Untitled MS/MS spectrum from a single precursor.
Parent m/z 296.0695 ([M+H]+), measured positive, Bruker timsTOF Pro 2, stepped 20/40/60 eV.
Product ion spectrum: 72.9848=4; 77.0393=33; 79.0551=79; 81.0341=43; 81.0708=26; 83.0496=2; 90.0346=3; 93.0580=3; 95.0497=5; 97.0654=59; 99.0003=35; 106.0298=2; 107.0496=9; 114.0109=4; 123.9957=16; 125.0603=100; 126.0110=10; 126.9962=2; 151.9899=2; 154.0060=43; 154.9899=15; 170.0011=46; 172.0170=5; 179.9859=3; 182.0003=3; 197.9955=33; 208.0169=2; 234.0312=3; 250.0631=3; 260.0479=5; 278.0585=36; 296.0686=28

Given [M+H]+, one obtains M = 296.0695 - 1.0073 = 295.0622 Da.
Mass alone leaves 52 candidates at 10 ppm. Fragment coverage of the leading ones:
C7H14ClN7O2S +1.4 ppm, 100%
C14H14ClNO4 +3.7 ppm, 99%
C13H14NO5P +4.3 ppm, 100%
C11H16F2NO2PS +5.0 ppm, 100%
C13H14NO5P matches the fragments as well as C14H14ClNO4; still, the formula is C14H14ClNO4 (+3.7 ppm, RDBE 8).
Can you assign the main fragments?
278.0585 C14H13ClNO3+, loss of water (H2O)
170.0011 C7H5ClNO2+, loss of C7H10O2
154.0060 C7H5ClNO+, loss of C7H10O3
125.0603 C7H9O2+, loss of C7H6ClNO2
97.0654 C6H9O+, loss of C8H6ClNO3
81.0341 C5H5O+, loss of C9H10ClNO3
79.0551 C6H7+, loss of C8H8ClNO4
Structural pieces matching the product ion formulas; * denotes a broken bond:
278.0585 *C(=O)c1cc(Cl)cc(NC(=O)C2CC3CCC2O3)c1
170.0011 *Nc1cc(Cl)cc(C(=O)O)c1
125.0603 *C(=O)C1CC2CCC1O2
97.0654 *C1CC2CCC1O2
The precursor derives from 3-chloro-5-{7-oxabicyclo[2.2.1]heptane-2-amido}benzoic acid (C14H14ClNO4), SMILES O=C(O)c1cc(Cl)cc(NC(=O)C2CC3CCC2O3)c1.
